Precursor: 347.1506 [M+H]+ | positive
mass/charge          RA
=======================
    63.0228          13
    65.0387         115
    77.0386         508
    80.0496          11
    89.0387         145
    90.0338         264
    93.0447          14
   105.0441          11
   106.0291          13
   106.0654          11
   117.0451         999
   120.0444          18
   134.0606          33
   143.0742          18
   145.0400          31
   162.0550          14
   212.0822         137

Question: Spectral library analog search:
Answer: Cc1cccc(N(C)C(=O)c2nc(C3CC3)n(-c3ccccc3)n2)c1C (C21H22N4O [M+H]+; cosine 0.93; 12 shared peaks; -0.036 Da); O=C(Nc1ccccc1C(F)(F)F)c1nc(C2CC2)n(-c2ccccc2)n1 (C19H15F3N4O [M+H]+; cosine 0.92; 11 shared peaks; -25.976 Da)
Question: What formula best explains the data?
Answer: C20H18N4O2
Question: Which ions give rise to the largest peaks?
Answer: 212.0822 C12H10N3O+, 90.0338 C6H4N+, 89.0387 C7H5+, 77.0386 C6H5+, 65.0387 C5H5+
Question: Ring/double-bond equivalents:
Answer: 14
Question: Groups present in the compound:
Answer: amide; benzene ring
Question: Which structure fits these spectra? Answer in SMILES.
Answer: O=C(c1nc(C2CC2)n(-c2ccccc2)n1)N1CCOc2ccccc21
Question: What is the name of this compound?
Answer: 4-(5-cyclopropyl-1-phenyl-1H-1,2,4-triazole-3-carbonyl)-3,4-dihydro-2H-1,4-benzoxazine
Question: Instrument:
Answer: Bruker timsTOF Pro 2
Question: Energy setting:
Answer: 60 eV
Question: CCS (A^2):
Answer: 185.6
